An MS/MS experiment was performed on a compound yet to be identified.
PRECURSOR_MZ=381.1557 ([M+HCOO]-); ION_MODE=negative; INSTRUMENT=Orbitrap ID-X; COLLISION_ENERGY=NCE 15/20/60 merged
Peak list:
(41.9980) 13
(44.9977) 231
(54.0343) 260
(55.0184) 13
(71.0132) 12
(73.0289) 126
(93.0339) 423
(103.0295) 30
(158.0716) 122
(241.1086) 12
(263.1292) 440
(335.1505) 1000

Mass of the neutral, [M+HCOO]- basis: 381.1557 - 44.9982 = 336.1575 Da
Note: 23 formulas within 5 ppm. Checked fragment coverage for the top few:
C11H24N6O4S -1.4 ppm, 94%
C9H18F2N10O2 -2.2 ppm, 95%
C15H25FO7 -2.8 ppm, 84%
C19H20N4O2 -3.4 ppm, 100%
C10H22FN8O2P -3.7 ppm, 95%
Fragment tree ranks C19H20N4O2 first (-3.4 ppm, RDBE 12).
My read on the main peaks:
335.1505 C19H19N4O2-, loss of formic acid from the adduct (CH2O2)
158.0716 C9H8N3-, loss of C11H13NO4
93.0339 C6H5O-, loss of C14H16N4O3
73.0289 C3H5O2-, loss of C17H16N4O2
54.0343 C3H4N-, loss of C17H17N3O4
Structural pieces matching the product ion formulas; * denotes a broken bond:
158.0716 *c1cc(-c2ccncc2)nn1C
93.0339 *Oc1ccccc1
73.0289 *OC(C)C(*)=O
Structure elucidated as CC(Oc1ccccc1)C(=O)NCc1cc(-c2ccncc2)nn1C; its formula is C19H20N4O2.
